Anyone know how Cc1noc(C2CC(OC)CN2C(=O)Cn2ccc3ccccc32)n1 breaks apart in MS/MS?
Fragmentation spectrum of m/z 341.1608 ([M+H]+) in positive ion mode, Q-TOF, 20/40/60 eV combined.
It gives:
INTENSE [> 30 %]: [130.0658]
MODERATE [5–30 %]: [103.0546	196.1090	341.1611]
FAINT [≤ 5 %]: [77.0388	257.1287]
Collision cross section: 179.8
